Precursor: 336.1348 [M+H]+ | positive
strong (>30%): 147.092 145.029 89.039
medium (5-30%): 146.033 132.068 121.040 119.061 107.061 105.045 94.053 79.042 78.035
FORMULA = C19H17N3O3
PRECURSOR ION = C19H18N3O3+
FRAGMENTS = 147.092 C9H11N2+; 145.029 C9H5O2+; 121.040 C6H5N2O+; 107.061 C6H7N2+; 105.045 C6H5N2+; 89.039 C7H5+; 79.042 C5H5N+; 78.035 C5H4N+
SMILES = O=C(NC1CCCN(c2cccnc2)C1=O)c1cc2ccccc2o1
INSTRUMENT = Bruker timsTOF Pro 2
COLLISION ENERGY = 60 eV
CCS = 185.0
